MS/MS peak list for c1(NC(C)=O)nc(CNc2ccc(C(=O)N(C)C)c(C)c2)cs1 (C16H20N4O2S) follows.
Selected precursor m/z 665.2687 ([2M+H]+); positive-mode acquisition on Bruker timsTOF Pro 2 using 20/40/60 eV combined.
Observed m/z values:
# High, > 30 %
333.1381, 288.0804
# Mid, 5–30 %
155.0269, 179.1187, 113.0165, 170.0599
# Low, ≤ 5 %
72.0437, 134.0590
Collision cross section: 241.7
